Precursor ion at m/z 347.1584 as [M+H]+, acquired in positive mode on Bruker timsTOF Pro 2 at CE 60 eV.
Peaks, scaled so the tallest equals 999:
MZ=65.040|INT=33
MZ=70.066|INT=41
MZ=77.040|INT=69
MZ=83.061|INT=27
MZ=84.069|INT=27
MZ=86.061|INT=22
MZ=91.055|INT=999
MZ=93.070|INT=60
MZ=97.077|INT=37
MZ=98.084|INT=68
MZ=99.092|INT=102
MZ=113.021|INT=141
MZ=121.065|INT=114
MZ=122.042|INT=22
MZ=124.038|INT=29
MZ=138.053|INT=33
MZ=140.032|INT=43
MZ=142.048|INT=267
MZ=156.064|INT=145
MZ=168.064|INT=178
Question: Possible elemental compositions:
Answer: C17H25F2O3P (+0.5 ppm), C16H21F3N2O3 (+2.0 ppm), C21H27ClS (-3.1 ppm), C11H22N8O3S (-7.0 ppm), C11H20ClFN10 (-9.7 ppm); 67 CHNOPSFCl formulas within 10 ppm
Question: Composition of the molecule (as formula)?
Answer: C16H21F3N2O3
Question: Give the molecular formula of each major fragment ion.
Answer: 168.064 C6H9F3NO+, 142.048 C4H7F3NO+, 91.055 C7H7+
Question: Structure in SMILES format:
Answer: Cc1ccccc1OCC(=O)N1CCN(CC(O)C(F)(F)F)CC1
